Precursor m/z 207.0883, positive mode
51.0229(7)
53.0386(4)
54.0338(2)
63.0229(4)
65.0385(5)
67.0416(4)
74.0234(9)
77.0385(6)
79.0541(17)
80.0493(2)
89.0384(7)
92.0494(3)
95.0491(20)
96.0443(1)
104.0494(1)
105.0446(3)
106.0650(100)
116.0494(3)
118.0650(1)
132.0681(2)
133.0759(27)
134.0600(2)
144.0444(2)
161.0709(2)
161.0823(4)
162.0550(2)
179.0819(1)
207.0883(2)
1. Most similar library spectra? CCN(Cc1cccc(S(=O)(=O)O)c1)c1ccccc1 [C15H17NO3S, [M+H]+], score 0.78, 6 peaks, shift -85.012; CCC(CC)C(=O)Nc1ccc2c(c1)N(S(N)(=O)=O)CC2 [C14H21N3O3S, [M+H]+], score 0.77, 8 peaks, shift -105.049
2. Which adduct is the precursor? [M+H]+
3. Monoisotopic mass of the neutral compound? 206.0804
4. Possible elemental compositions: C6H11FN4O3 (-2.4 ppm), C9H10N4O2 (+3.1 ppm), C7H15N2O3P (-4.9 ppm)
5. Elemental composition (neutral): C9H10N4O2
6. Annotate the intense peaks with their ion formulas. 89.0384 C7H5+; 79.0541 C6H7+; 74.0234 C2H4NO2+
7. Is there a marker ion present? 77.0385 = phenyl
8. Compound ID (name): 4-Azido-L-phenylalanine
9. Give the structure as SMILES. C(=O)(O)C(N)Cc1ccc(N=[N+]=[N-])cc1
10. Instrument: Orbitrap ID-X, MSn scans merged into one pseudo-MS2
11. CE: merged NCE 15/20/40/60
